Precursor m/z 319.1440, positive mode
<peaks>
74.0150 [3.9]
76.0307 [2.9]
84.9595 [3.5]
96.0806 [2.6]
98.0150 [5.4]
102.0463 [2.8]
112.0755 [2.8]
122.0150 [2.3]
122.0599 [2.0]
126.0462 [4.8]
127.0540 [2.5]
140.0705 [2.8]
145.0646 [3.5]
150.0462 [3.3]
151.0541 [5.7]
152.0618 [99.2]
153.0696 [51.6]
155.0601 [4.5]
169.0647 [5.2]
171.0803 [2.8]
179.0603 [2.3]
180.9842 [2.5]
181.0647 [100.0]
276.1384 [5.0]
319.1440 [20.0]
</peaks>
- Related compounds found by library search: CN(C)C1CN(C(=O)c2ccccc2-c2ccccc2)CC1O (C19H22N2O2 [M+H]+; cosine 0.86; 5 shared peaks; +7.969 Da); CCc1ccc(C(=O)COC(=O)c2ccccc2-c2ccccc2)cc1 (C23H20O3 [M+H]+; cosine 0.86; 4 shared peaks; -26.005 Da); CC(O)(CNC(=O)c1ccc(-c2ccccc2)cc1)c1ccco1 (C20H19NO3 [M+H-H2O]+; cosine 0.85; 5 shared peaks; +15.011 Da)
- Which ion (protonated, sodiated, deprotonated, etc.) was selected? [M+H]+
- Possible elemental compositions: C12H19F5N2O2 (+0.2 ppm), C20H18N2O2 (-0.3 ppm), C14H23ClF4O (-2.0 ppm), C15H21F3N2S (-3.2 ppm); 22 CHNOPSFCl formulas within 5 ppm
- Candidate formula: C20H18N2O2
- Assigned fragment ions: 181.0647 C13H9O+, 153.0696 C12H9+, 152.0618 C12H8+
- Which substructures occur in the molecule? amide; benzene ring
- SMILES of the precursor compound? c1ccccc1-c1ccc(C(=O)Nc2onc3c2CCCC3)cc1
- Instrument: Orbitrap ID-X, MSn scans merged into one pseudo-MS2
- Energy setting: merged NCE 20/30/40/60
